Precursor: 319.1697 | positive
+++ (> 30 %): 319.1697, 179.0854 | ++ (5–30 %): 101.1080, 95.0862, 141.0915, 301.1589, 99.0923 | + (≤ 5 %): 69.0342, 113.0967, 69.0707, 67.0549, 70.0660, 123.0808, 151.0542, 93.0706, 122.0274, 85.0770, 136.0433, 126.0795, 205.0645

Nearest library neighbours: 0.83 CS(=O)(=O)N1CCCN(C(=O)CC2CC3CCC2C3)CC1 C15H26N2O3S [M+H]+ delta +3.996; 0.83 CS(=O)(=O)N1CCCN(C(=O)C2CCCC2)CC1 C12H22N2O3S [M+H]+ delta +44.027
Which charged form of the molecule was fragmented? [M+H]+
Anyone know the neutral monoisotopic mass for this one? 318.1613
Give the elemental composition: C14H26N2O4S
Proposed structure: CC(C)C1OCCC1C(=O)N1CCCN(S(C)(=O)=O)CC1
Instrument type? Bruker timsTOF Pro 2
CE: 20/40/60 eV combined
